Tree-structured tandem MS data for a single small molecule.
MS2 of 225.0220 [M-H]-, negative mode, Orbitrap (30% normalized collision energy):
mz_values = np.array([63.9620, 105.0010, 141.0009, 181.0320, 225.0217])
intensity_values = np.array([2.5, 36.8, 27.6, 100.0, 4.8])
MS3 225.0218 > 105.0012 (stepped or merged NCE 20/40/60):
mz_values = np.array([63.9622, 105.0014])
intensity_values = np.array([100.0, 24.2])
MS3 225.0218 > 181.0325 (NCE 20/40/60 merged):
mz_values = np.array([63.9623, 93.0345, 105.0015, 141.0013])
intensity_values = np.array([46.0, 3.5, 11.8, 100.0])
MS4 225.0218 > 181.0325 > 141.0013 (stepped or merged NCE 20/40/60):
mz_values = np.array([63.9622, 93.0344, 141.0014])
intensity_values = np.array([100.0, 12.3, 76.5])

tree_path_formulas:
C10H9O4S- -(C7H4O2)-> C3H5O2S-
C10H9O4S- -(CO2)-> C9H9O2S- -(C3H4)-> C6H5O2S-
formula: C10H10O4S
name: 4-(Cyclopropylsulfonyl)benzoic acid
smiles: O=C(O)c1ccc(S(=O)(=O)C2CC2)cc1
